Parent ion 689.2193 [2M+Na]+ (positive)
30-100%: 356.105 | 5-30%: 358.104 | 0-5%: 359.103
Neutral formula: C16H19N3O3S
Which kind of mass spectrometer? Bruker timsTOF Pro 2
Energy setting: 40 eV
Collision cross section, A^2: 248.5
